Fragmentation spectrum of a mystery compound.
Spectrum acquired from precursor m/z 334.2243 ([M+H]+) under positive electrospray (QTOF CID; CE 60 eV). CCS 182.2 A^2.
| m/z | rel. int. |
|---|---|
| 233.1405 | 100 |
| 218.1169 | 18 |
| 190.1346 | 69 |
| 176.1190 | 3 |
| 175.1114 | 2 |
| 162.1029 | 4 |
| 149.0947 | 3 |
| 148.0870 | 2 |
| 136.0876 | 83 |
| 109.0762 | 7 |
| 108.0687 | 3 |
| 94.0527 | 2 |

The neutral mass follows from [M+H]+ as 334.2243 - 1.0073 = 333.2170 Da.
10 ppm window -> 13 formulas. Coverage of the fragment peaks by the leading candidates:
C17H27N5O2 +1.6 ppm, 100%
C14H28FN5O3 -1.8 ppm, 90%
C17H35NOS2 +3.1 ppm, 40%
C12H28ClN9 +4.2 ppm, 44%
C15H26F3N5 +9.0 ppm, 73%
Best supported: C17H27N5O2, mass error +1.6 ppm, RDBE 7.
Going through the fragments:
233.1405 C12H17N4O+, loss of C5H11NO
190.1346 C11H16N3+, loss of C6H12N2O2
176.1190 C10H14N3+, loss of C7H14N2O2
162.1029 C9H12N3+, loss of C8H16N2O2
136.0876 C7H10N3+, loss of C10H18N2O2
109.0762 C6H9N2+, loss of C11H19N3O2
These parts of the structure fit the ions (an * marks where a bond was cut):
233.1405 *C(=O)NC1CCN(c2cc(CC)ncn2)CC1
190.1346 *C1CCN(c2cc(CC)ncn2)CC1
109.0762 *c1cc(CC)ncn1
Identified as CCc1cc(N2CCC(NC(=O)N3CCCC3CO)CC2)ncn1 (molecular formula C17H27N5O2).
Stereo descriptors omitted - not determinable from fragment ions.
